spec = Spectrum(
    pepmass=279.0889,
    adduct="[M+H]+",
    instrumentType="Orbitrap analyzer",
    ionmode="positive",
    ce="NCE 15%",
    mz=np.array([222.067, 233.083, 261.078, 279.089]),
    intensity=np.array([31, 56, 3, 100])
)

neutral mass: 278.0815
formula: C12H11FN4O3
fragments: 261.078 C12H10FN4O2+; 233.083 C11H10FN4O+
smiles: n1c(C(=O)NCC(=O)O)nn(-c2ccc(F)cc2)c1C
